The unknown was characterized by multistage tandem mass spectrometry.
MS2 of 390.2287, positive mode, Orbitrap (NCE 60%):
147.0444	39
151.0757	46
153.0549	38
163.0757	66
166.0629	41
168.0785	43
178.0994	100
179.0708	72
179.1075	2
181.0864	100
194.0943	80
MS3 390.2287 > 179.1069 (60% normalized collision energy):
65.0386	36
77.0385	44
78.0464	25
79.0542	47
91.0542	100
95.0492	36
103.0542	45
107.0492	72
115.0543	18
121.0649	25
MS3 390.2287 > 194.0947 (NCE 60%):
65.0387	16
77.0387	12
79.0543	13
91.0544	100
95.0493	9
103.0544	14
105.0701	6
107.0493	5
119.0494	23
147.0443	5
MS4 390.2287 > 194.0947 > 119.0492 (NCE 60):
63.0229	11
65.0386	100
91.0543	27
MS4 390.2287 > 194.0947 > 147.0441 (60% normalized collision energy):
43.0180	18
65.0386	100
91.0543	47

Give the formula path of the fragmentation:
C22H32NO5+ -(C11H17NO3)-> C11H15O2+
C22H32NO5+ -(C11H18NO2)-> C11H14O3+ -(C3H7O2)-> C8H7O+
C22H32NO5+ -(C11H18NO2)-> C11H14O3+ -(C2H7O)-> C9H7O2+
Precursor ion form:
[M+NH4]+
So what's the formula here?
C22H28O5
Which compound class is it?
Benzenoids > Benzene and substituted derivatives > Phenylpropanes
Compound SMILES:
C=CCc1ccc(OC(C)Cc2cc(OC)c(OC)c(OC)c2)c(OC)c1
